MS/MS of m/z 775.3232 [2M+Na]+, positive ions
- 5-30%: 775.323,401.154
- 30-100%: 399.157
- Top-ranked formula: C19H25ClN4O2
- Precursor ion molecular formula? C38H50Cl2N8NaO4+
- Instrument: Bruker timsTOF Pro 2
- CE: 20 eV
- CCS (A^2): 270.4
